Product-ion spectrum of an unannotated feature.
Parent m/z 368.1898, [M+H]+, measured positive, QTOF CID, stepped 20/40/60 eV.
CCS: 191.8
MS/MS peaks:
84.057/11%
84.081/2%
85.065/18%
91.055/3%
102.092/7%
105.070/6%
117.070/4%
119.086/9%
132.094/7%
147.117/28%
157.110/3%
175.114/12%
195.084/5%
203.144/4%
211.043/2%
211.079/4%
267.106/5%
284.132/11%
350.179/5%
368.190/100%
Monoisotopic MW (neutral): 367.1817. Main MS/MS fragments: 147.117 C11H15+, 85.065 C5H9O+, 84.057 C5H8O+. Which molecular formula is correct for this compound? C19H29NO4S. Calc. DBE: 6. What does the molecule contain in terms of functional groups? amide, benzene ring. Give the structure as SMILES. Cc1ccc(C(C)(C)C)cc1S(=O)(=O)C(C)C(=O)NCC1CCCO1.
